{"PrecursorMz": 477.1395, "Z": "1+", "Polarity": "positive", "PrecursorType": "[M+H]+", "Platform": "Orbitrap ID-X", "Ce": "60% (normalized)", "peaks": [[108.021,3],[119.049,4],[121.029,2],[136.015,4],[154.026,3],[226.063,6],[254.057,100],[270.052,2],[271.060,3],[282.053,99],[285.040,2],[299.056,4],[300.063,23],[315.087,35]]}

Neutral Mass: 476.1319
Formula: C23H24O11
Fragments: 315.087 C17H15O6+; 300.063 C16H12O6+; 299.056 C16H11O6+; 282.053 C16H10O5+; 254.057 C15H10O4+
Class: Flavonoids / Flavonoid glycosides
Name: Cirsimarin
Smiles: COc1cc2oc(-c3ccc(OC4OC(CO)C(O)C(O)C4O)cc3)cc(=O)c2c(O)c1OC
Main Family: Asteraceae
